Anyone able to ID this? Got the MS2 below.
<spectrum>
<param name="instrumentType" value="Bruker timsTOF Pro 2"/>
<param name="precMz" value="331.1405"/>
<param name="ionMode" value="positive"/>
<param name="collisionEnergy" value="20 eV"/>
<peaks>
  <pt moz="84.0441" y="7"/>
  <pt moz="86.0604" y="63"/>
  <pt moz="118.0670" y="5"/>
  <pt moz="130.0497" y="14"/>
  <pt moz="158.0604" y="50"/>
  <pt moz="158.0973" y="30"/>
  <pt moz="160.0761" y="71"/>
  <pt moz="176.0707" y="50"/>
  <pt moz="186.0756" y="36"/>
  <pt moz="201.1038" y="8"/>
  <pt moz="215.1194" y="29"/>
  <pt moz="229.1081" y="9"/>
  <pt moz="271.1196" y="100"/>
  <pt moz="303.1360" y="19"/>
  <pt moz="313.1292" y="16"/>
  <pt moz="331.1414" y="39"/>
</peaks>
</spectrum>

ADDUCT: [M+H]+
FORMULA: C16H18N4O4
SMILES: Cc1cccc(-n2cc(C(=O)N3CCOCC3CC(=O)O)nn2)c1
